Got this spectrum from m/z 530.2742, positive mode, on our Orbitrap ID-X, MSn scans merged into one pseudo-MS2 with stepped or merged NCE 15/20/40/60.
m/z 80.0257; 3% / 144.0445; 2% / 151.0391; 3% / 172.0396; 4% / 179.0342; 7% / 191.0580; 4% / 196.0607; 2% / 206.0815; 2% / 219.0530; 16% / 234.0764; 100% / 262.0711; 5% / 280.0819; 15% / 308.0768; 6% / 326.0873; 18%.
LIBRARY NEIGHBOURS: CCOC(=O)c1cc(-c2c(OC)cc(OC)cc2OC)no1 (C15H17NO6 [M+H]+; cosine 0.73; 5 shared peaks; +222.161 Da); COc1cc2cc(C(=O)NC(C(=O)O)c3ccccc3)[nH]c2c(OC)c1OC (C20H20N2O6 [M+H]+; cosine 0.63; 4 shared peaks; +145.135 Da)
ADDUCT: [M+H]+
NEUTRAL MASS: 529.2676
CANDIDATE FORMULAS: C23H37F6N5S (-0.9 ppm), C29H39NO8 (-1.2 ppm), C23H48NO6PS2 (+1.6 ppm), C21H45FN5O3PS2 (-3.1 ppm), C30H35N5O4 (-3.7 ppm); 103 CHNOPSFCl formulas within 5 ppm
FORMULA: C29H39NO8
SMILES: C(C)(=CCOc1c(OC)cc2c(c1O)CN(C(CCC(=O)O)C(=O)O)C2=O)CCC=C(C)CCC=C(C)C
